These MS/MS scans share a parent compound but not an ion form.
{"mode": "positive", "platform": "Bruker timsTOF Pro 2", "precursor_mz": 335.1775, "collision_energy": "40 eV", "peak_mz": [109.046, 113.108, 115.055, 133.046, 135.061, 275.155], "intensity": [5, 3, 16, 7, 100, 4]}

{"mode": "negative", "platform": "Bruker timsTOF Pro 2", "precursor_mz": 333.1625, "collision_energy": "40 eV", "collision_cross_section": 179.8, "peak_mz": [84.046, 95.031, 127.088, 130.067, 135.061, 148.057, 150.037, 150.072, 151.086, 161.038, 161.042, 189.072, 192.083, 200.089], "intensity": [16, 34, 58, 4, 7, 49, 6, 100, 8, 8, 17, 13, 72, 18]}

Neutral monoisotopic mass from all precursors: 334.1702 from 335.1775 as [M+H]+; 334.1698 from 333.1625 as [M-H]-.
Deduce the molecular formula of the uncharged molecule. C18H23FN2O3. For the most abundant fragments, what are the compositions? from the [M+H]+ precursor, 275.155 C16H20FN2O+, 135.061 C9H8F+, 133.046 C9H6F+, 109.046 C7H6F+. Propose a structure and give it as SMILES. C(C)(CC(=O)O)N1CCN(C(=O)C2(c3cccc(F)c3)CC2)CC1.
